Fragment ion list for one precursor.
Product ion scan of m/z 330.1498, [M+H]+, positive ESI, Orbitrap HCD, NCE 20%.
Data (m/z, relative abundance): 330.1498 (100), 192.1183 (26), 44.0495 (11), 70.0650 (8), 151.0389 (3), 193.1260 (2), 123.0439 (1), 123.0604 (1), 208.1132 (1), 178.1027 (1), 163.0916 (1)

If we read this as [M+H]+, the neutral should be 330.1498 - 1.0073 = 329.1425 Da.
Taking C19H20FNO3 from the 24 candidates at 5 ppm (-0.6 ppm error, RDBE 10).
How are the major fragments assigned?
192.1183 C12H15FN+, loss of C7H6O3
151.0389 C8H7O3+, loss of C11H14FN
70.0650 C4H8N+, loss of C15H13FO3
44.0495 C2H6N+, loss of C17H15FO3
Structural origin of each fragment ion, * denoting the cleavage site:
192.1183 *CC1CNCCC1c1ccc(F)cc1
151.0389 *COc1ccc2c(c1)OCO2
The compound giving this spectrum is paroxetine, C19H20FNO3, SMILES c1(OCC2CNCCC2c2ccc(F)cc2)ccc2c(c1)OCO2.
Identify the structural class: Organoheterocyclic compounds > Piperidines > Phenylpiperidines
